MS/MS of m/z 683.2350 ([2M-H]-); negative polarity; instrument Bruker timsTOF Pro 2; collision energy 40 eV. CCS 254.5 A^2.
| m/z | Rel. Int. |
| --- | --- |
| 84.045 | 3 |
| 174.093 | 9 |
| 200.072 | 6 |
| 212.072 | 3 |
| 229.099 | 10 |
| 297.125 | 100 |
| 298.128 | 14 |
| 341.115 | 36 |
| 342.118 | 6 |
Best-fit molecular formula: C18H18N2O5. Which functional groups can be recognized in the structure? carboxylic acid, amide, benzene ring, furan. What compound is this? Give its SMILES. CN(C(=O)C1CC1)c1ccccc1C(=O)NCc1ccc(C(=O)O)o1.
